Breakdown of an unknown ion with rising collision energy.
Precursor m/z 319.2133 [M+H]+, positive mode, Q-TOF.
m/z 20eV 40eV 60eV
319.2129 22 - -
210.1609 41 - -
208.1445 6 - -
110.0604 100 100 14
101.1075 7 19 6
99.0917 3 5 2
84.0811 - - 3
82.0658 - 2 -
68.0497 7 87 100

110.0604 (C6H8NO+) is most intense at low collision energy but is overtaken by 68.0497 (C4H6N+) at high collision energy.
{"fragments": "210.1609 C11H20N3O+, 110.0604 C6H8NO+, 101.1075 C5H13N2+, 68.0497 C4H6N+", "formula": "C17H26N4O2", "smiles": "Cc1noc(C)c1CN1CCN(Cc2c(C)noc2C)C(C)C1"}
